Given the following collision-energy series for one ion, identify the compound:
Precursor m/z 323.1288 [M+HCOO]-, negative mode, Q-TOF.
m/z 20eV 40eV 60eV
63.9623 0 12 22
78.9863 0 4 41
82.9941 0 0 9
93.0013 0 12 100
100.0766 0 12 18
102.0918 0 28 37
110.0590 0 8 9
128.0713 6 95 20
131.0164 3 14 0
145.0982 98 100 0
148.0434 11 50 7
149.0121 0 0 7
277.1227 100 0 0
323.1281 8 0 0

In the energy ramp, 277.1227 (C11H21N2O4S-) starts as the base peak and 93.0013 (C2H5O2S-) ends as it.
Question: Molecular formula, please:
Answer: C11H22N2O4S
Question: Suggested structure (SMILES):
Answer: CC(C)C(CO)NC(=O)NC1CCCS(=O)(=O)C1
